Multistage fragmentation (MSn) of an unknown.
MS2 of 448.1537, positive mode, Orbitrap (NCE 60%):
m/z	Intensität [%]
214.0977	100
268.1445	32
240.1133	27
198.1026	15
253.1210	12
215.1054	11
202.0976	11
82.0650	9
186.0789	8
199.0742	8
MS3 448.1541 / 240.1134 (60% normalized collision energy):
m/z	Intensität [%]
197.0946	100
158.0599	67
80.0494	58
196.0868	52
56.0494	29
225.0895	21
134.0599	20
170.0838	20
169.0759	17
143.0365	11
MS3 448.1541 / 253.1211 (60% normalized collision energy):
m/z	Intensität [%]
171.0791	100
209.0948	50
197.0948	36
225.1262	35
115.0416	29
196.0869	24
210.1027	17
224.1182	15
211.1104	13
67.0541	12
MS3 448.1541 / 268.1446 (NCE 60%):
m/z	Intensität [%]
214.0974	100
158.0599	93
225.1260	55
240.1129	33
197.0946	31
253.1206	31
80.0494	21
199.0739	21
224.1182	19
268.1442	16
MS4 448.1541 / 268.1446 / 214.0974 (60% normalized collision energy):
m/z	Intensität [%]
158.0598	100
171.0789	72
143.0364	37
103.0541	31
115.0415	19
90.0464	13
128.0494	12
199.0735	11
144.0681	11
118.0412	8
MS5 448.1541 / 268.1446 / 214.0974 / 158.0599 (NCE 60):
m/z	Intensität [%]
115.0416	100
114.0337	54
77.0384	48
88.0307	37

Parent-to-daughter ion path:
C24H23ClN5O2+, minus C10H9ClN2O gives C14H14N3O+
C24H23ClN5O2+, minus C8H5ClN2O gives C16H18N3O+, minus C4H6 gives C12H12N3O+, minus C2H4N2 gives C10H8NO+
Q: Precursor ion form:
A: [M+H]+
Q: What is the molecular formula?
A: C24H22ClN5O2
Q: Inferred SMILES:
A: COc1ccc(-c2cc(N3CCC(C(=O)Nc4cc(Cl)ccc4C#N)CC3)ncn2)cc1
